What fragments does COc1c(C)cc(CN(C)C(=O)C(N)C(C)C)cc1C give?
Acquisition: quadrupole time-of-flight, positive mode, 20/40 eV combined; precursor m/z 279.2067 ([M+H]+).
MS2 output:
149.097 1.00 <C10H13O+>; 105.073 0.11 <C8H9+>; 133.067 0.04 <C9H9O+>; 98.036 0.03; 92.058 0.03; 65.038 0.02 <C5H5+>
CCS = 171.6
